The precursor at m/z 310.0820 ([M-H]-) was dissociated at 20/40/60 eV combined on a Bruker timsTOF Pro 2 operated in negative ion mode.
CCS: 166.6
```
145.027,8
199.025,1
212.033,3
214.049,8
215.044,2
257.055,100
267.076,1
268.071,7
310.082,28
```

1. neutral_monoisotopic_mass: 311.0882
2. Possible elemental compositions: C9H18N3O7P (+3.3 ppm), C14H12F3N3O2 (+3.6 ppm), C13H23Cl2NOS (+4.9 ppm), C12H20F2NO2PS (-8.9 ppm); 50 CHNOPSFCl formulas within 10 ppm
3. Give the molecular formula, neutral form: C14H12F3N3O2
4. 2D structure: N#CCCN1C(=O)CC(c2ccc(C(F)(F)F)cc2)NC1=O
